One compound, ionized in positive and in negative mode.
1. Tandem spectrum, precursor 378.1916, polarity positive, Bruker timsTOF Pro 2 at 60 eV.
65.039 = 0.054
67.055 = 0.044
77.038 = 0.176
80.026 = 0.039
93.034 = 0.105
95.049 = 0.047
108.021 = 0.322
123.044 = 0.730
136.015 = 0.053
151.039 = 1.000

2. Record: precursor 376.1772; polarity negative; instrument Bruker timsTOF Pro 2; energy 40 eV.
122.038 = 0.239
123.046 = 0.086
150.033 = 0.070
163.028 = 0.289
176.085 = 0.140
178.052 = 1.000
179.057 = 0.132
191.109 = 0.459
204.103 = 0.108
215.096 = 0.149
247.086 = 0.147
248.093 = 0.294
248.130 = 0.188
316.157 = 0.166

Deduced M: 377.1843 from 378.1916 as [M+H]+; 377.1845 from 376.1772 as [M-H]-.
{"formula": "C20H27NO6", "fragments": "from the [M-H]- precursor, 248.130 C14H18NO3-; 248.093 C13H14NO4-; 191.109 C12H15O2-; 178.052 C9H8NO3-; 122.038 C7H6O2-", "smiles": "COc1cc(C(=O)N(CC(=O)O)C2CCOCC2)ccc1OC1CCCC1"}
